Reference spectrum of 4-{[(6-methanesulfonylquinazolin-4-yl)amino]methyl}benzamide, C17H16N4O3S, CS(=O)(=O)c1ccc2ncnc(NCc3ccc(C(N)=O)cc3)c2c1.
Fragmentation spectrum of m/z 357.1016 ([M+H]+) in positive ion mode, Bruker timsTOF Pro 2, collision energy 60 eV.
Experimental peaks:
{(77.039,0.08)[C6H5+]  (79.055,0.05)[C6H7+]  (106.066,1.00)[C7H8N+]  (134.061,0.04)[C8H8NO+]}
Collision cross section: 193.3
